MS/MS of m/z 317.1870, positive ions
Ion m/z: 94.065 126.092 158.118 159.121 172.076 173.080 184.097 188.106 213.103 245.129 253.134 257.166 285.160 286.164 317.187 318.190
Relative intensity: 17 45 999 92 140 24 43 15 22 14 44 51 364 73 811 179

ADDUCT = [M+H]+
FORMULA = C18H24N2O3
PRECURSOR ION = C18H25N2O3+
FRAGMENTS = 285.160 C17H21N2O2+; 257.166 C16H21N2O+; 172.076 C11H10NO+; 158.118 C8H16NO2+; 126.092 C7H12NO+
NEUTRAL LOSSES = CH4O (methanol) to 285.160
SMILES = COCC1CC(OC)CN1Cc1cc(-c2ccc(C)cc2)no1
INSTRUMENT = Bruker timsTOF Pro 2
COLLISION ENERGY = 20 eV
CCS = 181.6
